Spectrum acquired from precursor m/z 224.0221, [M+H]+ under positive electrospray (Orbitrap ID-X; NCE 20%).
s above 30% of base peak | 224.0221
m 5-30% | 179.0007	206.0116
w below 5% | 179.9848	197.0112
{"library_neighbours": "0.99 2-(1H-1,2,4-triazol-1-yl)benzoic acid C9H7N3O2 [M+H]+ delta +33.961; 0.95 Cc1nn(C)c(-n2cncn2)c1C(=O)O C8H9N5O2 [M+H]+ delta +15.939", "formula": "C9H6ClN3O2", "fragments": "206.0116 C9H5ClN3O+", "smiles": "O=C(O)c1cc(Cl)ccc1-n1cncn1", "name": "5-CHLORO-2-(1H-1,2,4-TRIAZOL-1-YL)BENZOIC ACID"}
